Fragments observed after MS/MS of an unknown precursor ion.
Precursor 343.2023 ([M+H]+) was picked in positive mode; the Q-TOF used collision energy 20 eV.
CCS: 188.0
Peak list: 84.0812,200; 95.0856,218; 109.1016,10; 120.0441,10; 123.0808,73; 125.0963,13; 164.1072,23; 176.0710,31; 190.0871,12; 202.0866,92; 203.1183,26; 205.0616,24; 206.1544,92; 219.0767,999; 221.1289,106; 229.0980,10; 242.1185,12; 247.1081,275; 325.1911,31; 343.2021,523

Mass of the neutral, [M+H]+ basis: 343.2023 - 1.0073 = 342.1950 Da
The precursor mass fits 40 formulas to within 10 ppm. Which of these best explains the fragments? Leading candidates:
C20H26N2O3 +2.0 ppm, 100%
C18H28F2N2S +2.6 ppm, 75%
C10H24F2N8O3 +3.2 ppm, 93%
On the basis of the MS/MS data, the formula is C20H26N2O3 (+2.0 ppm; 9 rings and double bonds).
What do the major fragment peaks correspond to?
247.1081 C13H15N2O3+, loss of C7H12
221.1289 C12H17N2O2+, loss of C8H10O
219.0767 C11H11N2O3+, loss of C9H16
95.0856 C7H11+, loss of C13H16N2O3
84.0812 C5H10N+, loss of C15H17NO3; tetrahydropyridinium (piperidine type)
The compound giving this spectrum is 3-{[1-(2,2-dicyclopropylacetyl)piperidin-4-yl]amino}benzoic acid, C20H26N2O3, SMILES N1(C(=O)C(C2CC2)C2CC2)CCC(Nc2cccc(C(=O)O)c2)CC1.
